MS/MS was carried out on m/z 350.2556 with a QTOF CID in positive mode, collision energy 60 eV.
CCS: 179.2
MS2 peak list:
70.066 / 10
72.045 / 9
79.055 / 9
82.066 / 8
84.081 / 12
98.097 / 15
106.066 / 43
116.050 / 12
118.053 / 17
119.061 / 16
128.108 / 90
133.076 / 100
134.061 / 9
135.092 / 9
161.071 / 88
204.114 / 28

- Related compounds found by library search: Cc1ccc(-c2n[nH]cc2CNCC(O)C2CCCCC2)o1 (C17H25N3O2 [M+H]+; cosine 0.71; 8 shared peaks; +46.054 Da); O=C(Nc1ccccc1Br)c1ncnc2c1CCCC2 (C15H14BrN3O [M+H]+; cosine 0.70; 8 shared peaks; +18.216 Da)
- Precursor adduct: [M+H]+
- Neutral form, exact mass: 349.2478
- Molecular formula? C18H31N5O2
- Major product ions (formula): 204.114 C11H14N3O+, 161.071 C9H9N2O+, 133.076 C8H9N2+, 128.108 C7H14NO+, 119.061 C7H7N2+, 118.053 C7H6N2+, 106.066 C7H8N+, 98.097 C6H12N+
- Resolved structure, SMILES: CC1CN(CCN2CCCC(c3n[nH]cc3C(=O)N(C)C)C2)CCO1
- Name: N,N-dimethyl-3-{1-[2-(2-methylmorpholin-4-yl)ethyl]piperidin-3-yl}-1H-pyrazole-4-carboxamide
